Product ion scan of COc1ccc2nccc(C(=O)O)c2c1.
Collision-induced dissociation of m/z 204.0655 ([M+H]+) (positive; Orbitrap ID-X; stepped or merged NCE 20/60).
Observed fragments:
90.0462 / 2; 117.0572 / 29; 133.0522 / 5; 145.0522 / 2; 158.0602 / 4; 161.0473 / 66; 204.0658 / 100
